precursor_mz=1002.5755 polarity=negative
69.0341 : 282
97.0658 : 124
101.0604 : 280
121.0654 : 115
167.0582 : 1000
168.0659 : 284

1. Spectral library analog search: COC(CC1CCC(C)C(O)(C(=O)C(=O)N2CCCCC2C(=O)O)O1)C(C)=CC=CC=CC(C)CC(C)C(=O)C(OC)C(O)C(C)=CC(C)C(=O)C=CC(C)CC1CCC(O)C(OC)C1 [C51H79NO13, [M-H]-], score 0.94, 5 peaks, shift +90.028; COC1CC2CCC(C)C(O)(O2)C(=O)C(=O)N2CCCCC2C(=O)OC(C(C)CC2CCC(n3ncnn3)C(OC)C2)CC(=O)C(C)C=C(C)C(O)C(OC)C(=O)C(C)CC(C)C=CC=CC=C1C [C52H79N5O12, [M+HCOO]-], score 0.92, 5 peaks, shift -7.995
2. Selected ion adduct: [M+HCOO]-
3. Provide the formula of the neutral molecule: C53H83NO14
4. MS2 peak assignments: 101.0604 C5H9O2-; 97.0658 C6H9O-; 69.0341 C4H5O-
5. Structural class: Phenylpropanoids and polyketides / Macrolide lactams
6. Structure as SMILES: COC1CC2CCC(C)C(O)(O2)C(=O)C(=O)N2CCCCC2C(=O)OC(C(C)CC2CCC(OCCO)C(OC)C2)CC(=O)C(C)C=C(C)C(O)C(OC)C(=O)C(C)CC(C)C=CC=CC=C1C
7. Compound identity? 001, RAD
8. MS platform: Orbitrap ID-X
9. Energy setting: 60% (normalized)
